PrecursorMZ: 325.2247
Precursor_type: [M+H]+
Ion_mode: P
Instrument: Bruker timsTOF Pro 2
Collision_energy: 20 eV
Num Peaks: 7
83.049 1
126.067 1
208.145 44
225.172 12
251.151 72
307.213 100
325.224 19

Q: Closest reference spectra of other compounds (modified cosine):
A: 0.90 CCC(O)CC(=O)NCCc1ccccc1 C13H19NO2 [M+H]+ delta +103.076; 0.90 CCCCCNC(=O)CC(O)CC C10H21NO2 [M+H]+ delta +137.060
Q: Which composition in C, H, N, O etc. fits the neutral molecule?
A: C16H28N4O3
Q: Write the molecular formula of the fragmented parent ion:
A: C16H29N4O3+
Q: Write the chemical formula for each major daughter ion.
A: 307.213 C16H27N4O2+, 251.151 C12H19N4O2+, 225.172 C11H21N4O+, 208.145 C11H18N3O+
Q: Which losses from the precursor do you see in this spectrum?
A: H2O (water) to 307.213
Q: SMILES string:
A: Cn1nc(CC2CCCCC2NC(=O)CC(C)(C)O)n(C)c1=O
